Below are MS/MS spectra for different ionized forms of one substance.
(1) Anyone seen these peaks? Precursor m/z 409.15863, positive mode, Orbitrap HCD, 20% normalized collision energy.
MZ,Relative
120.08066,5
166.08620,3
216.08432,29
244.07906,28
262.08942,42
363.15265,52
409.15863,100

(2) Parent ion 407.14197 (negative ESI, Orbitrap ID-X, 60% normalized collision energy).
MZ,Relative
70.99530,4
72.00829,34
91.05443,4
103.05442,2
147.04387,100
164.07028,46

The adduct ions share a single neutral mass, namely 408.1514 from 409.15863 as [M+H]+, 408.1492 from 407.14197 as [M-H]-.
Identify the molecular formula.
C23H24N2O3S
Which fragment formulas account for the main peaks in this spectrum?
from the [M-H]- precursor, 164.07028 C9H10NO2-; 147.04387 C9H7O2-; 91.05443 C7H7-; 72.00829 C2H2NO2-
Structure, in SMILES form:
CC(C)c1ccc(-c2nc(CC(=O)NC(Cc3ccccc3)C(=O)O)cs2)cc1
